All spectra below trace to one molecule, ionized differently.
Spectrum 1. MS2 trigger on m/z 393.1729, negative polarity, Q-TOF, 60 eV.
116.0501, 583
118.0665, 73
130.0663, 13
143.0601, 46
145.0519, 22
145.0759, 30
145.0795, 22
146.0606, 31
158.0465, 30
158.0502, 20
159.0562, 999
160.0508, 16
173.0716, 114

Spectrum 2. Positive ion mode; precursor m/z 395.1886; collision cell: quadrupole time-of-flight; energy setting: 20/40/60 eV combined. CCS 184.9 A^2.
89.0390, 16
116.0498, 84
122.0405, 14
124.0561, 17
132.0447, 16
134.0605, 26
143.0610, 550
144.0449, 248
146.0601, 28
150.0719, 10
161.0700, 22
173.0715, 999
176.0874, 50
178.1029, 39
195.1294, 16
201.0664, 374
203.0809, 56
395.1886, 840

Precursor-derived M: 394.1802 from 393.1729 as [M-H]-, 394.1813 from 395.1886 as [M+H]+.
Question: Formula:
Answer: C22H23FN4O2
Question: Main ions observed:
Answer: from the [M-H]- precursor, 173.0716 C10H9N2O-; 159.0562 C9H7N2O-; 143.0601 C9H7N2-; 118.0665 C8H8N-; 116.0501 C8H6N-
Question: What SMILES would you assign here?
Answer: Cc1cccc2c(=O)n(CC(=O)NCC3CCN(c4ccc(F)cc4)C3)cnc12
Question: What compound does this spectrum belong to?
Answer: N-{[1-(4-fluorophenyl)pyrrolidin-3-yl]methyl}-2-(8-methyl-4-oxo-3,4-dihydroquinazolin-3-yl)acetamide
